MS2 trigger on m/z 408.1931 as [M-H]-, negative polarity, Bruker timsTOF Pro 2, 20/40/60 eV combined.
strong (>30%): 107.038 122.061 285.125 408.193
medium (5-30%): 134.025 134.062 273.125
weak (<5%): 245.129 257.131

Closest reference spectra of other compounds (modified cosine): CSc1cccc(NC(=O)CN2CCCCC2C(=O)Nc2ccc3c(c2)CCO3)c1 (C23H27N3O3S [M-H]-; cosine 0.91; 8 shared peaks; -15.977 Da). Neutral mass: 409.2002. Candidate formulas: C23H27N3O4 (+0.5 ppm), C11H27F4N9OS (+2.0 ppm), C18H36ClN3OS2 (+3.8 ppm), C18H33ClFN3O2S (+9.2 ppm); 88 CHNOPSFCl formulas within 10 ppm. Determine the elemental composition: C23H27N3O4. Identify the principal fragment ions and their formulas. 285.125 C16H17N2O3-; 273.125 C15H17N2O3-; 245.129 C14H17N2O2-; 134.062 C8H8NO-; 134.025 C7H4NO2-; 122.061 C7H8NO-; 107.038 C6H5NO-. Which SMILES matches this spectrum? COc1ccccc1NC(=O)CN1CCCCC1C(=O)Nc1ccc2c(c1)CCO2.
